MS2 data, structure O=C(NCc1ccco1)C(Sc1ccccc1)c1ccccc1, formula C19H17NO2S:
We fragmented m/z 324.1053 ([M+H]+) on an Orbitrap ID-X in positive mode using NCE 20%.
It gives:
m=81.0334 h=100
m=91.0541 h=2
m=119.0729 h=3
m=146.0600 h=2
m=157.0647 h=23
m=185.0597 h=7
m=186.0913 h=28
m=199.0575 h=13
m=214.0863 h=11
m=228.0842 h=12
m=256.0791 h=3
